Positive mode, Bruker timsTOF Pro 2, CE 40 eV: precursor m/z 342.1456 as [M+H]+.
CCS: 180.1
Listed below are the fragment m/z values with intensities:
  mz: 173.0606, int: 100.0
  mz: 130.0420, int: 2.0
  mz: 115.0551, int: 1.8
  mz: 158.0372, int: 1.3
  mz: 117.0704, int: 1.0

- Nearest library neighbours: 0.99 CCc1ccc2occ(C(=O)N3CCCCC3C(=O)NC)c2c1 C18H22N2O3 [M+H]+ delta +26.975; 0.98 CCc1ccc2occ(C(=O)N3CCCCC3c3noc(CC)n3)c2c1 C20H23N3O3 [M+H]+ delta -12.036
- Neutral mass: 341.1376
- Predicted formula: C18H19N3O4
- Can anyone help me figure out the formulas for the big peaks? 173.0606 C11H9O2+
- How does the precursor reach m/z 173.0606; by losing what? C7H11N3O2
- Functional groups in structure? amide, benzene ring, morpholine, furan
- What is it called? 4-(5-ethyl-1-benzofuran-3-carbonyl)-3-(5-methyl-1,2,4-oxadiazol-3-yl)morpholine
- Propose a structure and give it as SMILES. CCc1ccc2occ(C(=O)N3CCOCC3c3noc(C)n3)c2c1
